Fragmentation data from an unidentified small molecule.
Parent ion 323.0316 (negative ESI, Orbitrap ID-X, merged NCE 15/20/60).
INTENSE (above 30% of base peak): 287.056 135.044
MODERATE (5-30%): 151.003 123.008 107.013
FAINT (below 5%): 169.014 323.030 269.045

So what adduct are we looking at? [M+Cl]-. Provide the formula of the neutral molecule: C15H12O6. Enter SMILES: O=C1CC(c2ccc(O)c(O)c2)Oc2c1ccc(O)c2O. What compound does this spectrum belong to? Isookanin. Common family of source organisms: Fabaceae.
